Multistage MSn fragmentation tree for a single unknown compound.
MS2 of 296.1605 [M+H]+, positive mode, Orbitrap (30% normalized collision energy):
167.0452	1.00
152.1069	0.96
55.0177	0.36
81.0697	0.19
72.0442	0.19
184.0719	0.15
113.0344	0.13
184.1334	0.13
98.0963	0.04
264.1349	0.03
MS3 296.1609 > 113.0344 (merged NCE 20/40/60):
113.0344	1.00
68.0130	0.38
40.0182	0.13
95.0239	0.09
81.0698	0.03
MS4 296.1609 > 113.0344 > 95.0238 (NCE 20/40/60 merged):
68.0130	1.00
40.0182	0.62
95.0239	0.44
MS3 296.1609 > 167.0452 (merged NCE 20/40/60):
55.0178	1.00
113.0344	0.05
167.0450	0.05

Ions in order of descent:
C14H22N3O4+ -(C10H17NO2)-> C4H5N2O2+ -(H2O)-> C4H3N2O+
C14H22N3O4+ -(C7H15NO)-> C7H7N2O3+
What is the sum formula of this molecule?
C14H21N3O4
Proposed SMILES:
COC1CCCC(NC(=O)CCn2cc[nH]c(=O)c2=O)C1
